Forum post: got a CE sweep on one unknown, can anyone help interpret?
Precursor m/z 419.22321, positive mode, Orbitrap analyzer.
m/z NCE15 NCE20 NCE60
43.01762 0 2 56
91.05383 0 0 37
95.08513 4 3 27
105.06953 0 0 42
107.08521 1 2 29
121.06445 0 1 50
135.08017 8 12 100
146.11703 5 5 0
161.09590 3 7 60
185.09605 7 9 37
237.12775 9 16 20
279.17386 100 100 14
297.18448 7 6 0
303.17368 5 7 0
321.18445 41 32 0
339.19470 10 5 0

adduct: [M+H]+
fragments: 339.19470 C22H27O3+, 321.18445 C22H25O2+, 237.12775 C17H17O+, 185.09605 C13H13O+, 161.09590 C11H13O+, 135.08017 C9H11O+, 121.06445 C8H9O+, 107.08521 C8H11+
formula: C24H31FO5
smiles: CC(=O)OC1(C(C)=O)CCC2C3CC(C)C4=CC(=O)C=CC4(C)C3(F)C(O)CC21C
name: Fluorometholone acetate
